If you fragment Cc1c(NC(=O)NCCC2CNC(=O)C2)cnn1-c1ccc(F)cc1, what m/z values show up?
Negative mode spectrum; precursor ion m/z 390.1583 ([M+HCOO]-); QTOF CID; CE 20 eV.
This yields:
Strong [above 30% of base peak]: [153.0666 [C7H9N2O2-], 344.1524 [C17H19FN5O2-]]
Medium [5-30%]: [190.0785 [C10H9FN3-]]
CCS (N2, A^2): 199.8
